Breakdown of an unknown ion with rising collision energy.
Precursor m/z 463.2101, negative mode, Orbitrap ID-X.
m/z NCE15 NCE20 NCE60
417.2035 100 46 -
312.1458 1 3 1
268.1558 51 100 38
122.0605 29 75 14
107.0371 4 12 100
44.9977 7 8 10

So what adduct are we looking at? [M+HCOO]-
Molecular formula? C23H26N6O2
Annotation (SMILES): COc1ccccc1NC(=O)Nc1cccc(-c2ccc(N3CCN(C)CC3)nn2)c1
